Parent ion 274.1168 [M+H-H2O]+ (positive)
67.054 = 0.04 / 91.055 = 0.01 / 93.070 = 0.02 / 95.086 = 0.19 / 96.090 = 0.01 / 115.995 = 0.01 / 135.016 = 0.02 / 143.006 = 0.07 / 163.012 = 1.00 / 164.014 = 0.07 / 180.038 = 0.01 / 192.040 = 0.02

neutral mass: 291.1195
formula: C12H16F3N3O2
smiles: C(=O)(NCC1CCCCC1O)c1nc[nH]c1C(F)(F)F
instrument: Bruker timsTOF Pro 2
collision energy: 40 eV
ccs: 152.1
